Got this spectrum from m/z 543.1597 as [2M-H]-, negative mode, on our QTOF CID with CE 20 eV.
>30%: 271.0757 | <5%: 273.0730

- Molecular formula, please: C11H16N2O4S
